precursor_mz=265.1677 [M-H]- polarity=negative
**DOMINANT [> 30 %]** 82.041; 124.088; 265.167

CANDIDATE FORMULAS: C10H23FN4O3 (-1.7 ppm), C13H22N4O2 (+2.6 ppm), C11H27N2O3P (-3.6 ppm); 6 CHNOPSFCl formulas within 10 ppm
FORMULA: C13H22N4O2
FRAGMENTS: 124.088 C6H10N3-; 82.041 C3H4N3-
SMILES: CC(C)n1nccc1NC(=O)NC1(C)CCOCC1
INSTRUMENT: Bruker timsTOF Pro 2
COLLISION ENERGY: 20 eV
CCS: 169.1
